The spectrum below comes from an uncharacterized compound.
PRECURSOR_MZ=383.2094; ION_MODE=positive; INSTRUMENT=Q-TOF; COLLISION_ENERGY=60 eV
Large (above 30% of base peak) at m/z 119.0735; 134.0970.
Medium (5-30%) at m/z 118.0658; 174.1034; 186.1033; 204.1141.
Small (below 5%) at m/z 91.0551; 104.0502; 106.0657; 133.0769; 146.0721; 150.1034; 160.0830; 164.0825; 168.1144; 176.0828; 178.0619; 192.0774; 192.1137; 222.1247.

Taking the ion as [M+H]+, the neutral mass is 383.2094 - 1.0073 = 382.2021 Da.
Q: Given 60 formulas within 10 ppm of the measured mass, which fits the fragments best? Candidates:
C18H27FN4O4 +1.3 ppm, 99%
C14H26N10OS +2.5 ppm, 100%
C21H26N4O3 +4.3 ppm, 99%
C18H30N4O3S -4.5 ppm, 99%
Parsimony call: C21H26N4O3 (+4.3 ppm, RDBE 11) beats C14H26N10OS, which covers the fragments equally but needs more heteroatom kinds.
Product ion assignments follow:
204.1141 C11H14N3O+, loss of C10H13NO2
186.1033 C11H12N3+, loss of C10H15NO3
134.0970 C9H12N+, loss of C12H15N3O3
119.0735 C8H9N+, loss of C13H18N3O3
118.0658 C8H8N+, loss of C13H19N3O3
The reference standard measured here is 1-(2-ethylphenyl)-N-[5-(oxan-4-yl)-1H-pyrazol-3-yl]-5-oxopyrrolidine-3-carboxamide, C21H26N4O3, CCc1ccccc1N1CC(C(=O)Nc2cc(C3CCOCC3)[nH]n2)CC1=O.
